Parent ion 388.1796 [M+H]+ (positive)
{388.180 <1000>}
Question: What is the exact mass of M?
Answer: 387.1729
Question: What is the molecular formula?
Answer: C19H25N5O2S
Question: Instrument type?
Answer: Orbitrap ID-X
Question: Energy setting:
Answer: 20% (normalized)
